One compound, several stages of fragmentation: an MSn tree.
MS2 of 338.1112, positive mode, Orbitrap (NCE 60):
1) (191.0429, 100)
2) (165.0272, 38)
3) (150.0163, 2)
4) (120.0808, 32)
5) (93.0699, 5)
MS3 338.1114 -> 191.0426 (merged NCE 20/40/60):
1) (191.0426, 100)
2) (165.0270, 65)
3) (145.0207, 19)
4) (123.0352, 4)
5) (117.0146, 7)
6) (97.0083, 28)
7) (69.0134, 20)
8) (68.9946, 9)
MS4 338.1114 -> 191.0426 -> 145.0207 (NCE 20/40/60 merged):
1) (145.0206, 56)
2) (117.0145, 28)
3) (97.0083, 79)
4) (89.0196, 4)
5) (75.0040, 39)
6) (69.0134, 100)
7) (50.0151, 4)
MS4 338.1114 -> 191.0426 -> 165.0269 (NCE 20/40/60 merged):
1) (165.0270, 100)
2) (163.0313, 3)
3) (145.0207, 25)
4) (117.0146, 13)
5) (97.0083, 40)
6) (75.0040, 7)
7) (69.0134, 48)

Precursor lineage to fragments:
C16H15F3N3O2+ -(C9H9NO)-> C7H6F3N2O+ -(C2H3F)-> C5H3F2N2O+
C16H15F3N3O2+ -(C9H9NO)-> C7H6F3N2O+ -(C2H2)-> C5H4F3N2O+
{"adduct": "[M+H]+", "formula": "C16H14F3N3O2", "smiles": "c1cc(=O)n(C(C)C(=O)N2Cc3ccccc3C2)nc1C(F)(F)F"}
